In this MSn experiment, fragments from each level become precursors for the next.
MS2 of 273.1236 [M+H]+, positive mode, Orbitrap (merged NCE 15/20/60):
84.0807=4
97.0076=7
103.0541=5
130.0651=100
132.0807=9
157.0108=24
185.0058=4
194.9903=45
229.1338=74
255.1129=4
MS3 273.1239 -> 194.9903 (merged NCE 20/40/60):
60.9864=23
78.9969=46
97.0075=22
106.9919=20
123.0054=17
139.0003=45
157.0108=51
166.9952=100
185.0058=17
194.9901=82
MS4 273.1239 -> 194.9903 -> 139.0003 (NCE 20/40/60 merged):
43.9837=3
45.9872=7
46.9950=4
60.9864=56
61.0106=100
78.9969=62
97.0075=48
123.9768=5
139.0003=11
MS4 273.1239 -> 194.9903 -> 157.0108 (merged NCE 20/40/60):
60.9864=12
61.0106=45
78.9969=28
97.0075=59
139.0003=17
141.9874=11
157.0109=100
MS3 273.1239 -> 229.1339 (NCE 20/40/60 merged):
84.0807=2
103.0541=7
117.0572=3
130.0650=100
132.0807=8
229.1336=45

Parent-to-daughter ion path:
C15H17N2O3+ -(CO2)-> C14H17N2O+
- Molecular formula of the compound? C15H16N2O3
- Predicted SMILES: O=C(O)c1cn(CC(=O)N2CCCC2)c2ccccc12
